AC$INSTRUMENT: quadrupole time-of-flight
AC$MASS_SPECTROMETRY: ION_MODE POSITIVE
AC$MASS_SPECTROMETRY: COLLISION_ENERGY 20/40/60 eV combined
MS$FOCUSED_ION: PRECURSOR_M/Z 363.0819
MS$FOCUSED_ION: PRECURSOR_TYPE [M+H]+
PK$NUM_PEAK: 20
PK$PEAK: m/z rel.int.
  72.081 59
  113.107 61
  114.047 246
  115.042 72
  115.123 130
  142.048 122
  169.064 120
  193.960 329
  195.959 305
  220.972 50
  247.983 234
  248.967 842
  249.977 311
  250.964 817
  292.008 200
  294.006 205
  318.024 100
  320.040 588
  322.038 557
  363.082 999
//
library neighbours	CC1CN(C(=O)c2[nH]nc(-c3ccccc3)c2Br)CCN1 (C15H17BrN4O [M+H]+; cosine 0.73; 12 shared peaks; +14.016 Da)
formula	C16H19BrN4O
fragments	320.040 C14H15BrN3O+, 292.008 C12H11BrN3O+, 248.967 C10H6BrN2O+, 247.983 C10H7BrN3+, 115.123 C6H15N2+
smiles	c1(-c2cc(C(=O)N3CCN(CC)CC3)[nH]n2)ccc(Br)cc1
name	1-[3-(4-BROMOPHENYL)-1H-PYRAZOLE-5-CARBONYL]-4-ETHYLPIPERAZINE
